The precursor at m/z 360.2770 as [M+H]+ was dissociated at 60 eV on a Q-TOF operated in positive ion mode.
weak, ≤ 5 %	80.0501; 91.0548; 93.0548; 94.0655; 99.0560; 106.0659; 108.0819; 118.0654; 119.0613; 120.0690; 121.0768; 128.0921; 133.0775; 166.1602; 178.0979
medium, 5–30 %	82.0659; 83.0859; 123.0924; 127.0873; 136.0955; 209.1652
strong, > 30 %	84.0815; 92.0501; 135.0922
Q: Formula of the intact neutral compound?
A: C20H33N5O
Q: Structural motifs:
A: tertiary amine, aniline nitrogen, urea, pyridine, piperidine
Q: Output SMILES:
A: CN(C)c1ncccc1CNC(=O)NC1CCN(C2CCCCC2)CC1
